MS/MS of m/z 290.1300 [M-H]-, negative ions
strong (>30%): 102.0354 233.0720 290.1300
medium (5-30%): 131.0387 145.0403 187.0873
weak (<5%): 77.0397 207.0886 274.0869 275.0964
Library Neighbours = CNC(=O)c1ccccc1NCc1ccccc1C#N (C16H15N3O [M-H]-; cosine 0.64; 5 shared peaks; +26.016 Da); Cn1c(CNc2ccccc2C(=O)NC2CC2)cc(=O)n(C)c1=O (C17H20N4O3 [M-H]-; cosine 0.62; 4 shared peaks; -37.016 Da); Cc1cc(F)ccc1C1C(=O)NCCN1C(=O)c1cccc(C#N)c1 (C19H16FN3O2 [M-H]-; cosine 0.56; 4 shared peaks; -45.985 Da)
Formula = C18H17N3O
Fragments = 233.0720 C15H9N2O-; 187.0873 C11H11N2O-; 145.0403 C8H5N2O-; 131.0387 C8H5NO-; 102.0354 C7H4N-
Smiles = N#Cc1ccccc1CNc1ccccc1C(=O)NC1CC1
Instrument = Bruker timsTOF Pro 2
Collision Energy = stepped 20/40/60 eV
Ccs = 173.4
